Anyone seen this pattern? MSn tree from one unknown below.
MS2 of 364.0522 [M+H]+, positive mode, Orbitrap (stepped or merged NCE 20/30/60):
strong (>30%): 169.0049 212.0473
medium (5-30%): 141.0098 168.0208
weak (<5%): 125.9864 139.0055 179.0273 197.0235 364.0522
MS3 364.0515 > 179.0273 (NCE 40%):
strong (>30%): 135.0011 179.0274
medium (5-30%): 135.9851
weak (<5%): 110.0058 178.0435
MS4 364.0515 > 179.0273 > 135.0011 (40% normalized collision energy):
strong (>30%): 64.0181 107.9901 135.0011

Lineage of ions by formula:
C16H15ClN3O3S+ -(C8H8ClNO2)-> C8H7N2OS+ -(C2H4O)-> C6H3N2S+
{"formula": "C16H14ClN3O3S", "smiles": "COc1cc(Cl)ccc1C(=O)NCCn1cnc2ccsc2c1=O"}
